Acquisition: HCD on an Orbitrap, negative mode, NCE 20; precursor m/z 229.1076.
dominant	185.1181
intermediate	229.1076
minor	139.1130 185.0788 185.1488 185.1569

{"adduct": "[M-H]-", "candidate_formulas": "C11H18O5 (-2.4 ppm), C7H14F4N4 (-2.5 ppm), C12H19FOS (+3.5 ppm)", "formula": "C11H18O5", "class": "Hydroxy acids and derivatives / Medium-chain hydroxy acids and derivatives", "smiles": "C(=O)(O)C(CCCCCCO)C(=C)C(=O)O"}
